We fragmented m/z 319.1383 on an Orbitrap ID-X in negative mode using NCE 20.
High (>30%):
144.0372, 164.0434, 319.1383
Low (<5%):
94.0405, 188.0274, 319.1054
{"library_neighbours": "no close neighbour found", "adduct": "[M-H]-", "candidate_formulas": "C11H24N6OS2 (+0.9 ppm), C13H19F3N4O2 (-1.4 ppm), C16H18F2N4O (+2.2 ppm), C10H20F4N4O3 (-4.9 ppm); 17 CHNOPSFCl formulas within 5 ppm", "formula": "C13H19F3N4O2", "fragments": "164.0434 C5H5F3N3-, 144.0372 C5H4F2N3-", "smiles": "C1COC(C)(C)CC1NC(=O)Nc1cnn(CC(F)(F)F)c1"}
